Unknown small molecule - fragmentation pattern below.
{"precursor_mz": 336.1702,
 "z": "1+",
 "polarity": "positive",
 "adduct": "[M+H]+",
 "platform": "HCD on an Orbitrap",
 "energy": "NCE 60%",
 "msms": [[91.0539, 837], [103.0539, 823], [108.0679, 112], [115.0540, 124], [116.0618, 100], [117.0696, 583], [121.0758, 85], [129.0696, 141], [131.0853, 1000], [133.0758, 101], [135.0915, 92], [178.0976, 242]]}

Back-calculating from [M+H]+, 336.1702 - 1.0073 yields a neutral mass of 335.1629 Da.
18 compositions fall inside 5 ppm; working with C20H21N3O2 (-1.4 ppm; RDBE 12).
Explained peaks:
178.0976 C9H12N3O+, loss of C11H10O
133.0758 C8H9N2+, loss of C12H13NO2
131.0853 C10H11+, loss of C10H11N3O2
129.0696 C10H9+, loss of C10H13N3O2
117.0696 C9H9+, loss of C11H13N3O2
115.0540 C9H7+, loss of C11H15N3O2
108.0679 C6H8N2+, loss of C14H14NO2
103.0539 C8H7+, loss of C12H15N3O2
91.0539 C7H7+, loss of C13H15N3O2
Candidate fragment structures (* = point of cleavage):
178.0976 *Nc1cccc(N2CCNC2=O)c1
131.0853 *C1(c2ccccc2)CCC1
129.0696 *C1(c2ccccc2)CCC1
Record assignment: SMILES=O=C1NCCN1c1cccc(NC(=O)C2(c3ccccc3)CCC2)c1; formula=C20H21N3O2
